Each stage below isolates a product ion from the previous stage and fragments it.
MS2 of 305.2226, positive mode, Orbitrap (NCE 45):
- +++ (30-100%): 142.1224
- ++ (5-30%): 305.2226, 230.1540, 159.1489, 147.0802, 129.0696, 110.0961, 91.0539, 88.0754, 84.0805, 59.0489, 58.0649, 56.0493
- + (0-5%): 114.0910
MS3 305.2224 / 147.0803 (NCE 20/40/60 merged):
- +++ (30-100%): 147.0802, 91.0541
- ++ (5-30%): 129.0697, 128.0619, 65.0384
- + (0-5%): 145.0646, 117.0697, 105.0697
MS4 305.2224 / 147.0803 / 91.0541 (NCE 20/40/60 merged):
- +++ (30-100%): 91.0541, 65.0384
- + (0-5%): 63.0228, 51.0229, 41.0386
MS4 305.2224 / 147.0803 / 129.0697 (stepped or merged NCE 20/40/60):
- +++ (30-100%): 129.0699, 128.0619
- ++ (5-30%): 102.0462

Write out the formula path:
C18H29N2O2+, minus C8H18N2O gives C10H11O+, minus C3H4O gives C7H7+
C18H29N2O2+, minus C8H18N2O gives C10H11O+, minus H2O gives C10H9+
{"adduct": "[M+H]+", "formula": "C18H28N2O2", "smiles": "COCCN1CCC(NC(=O)CCCc2ccccc2)CC1"}
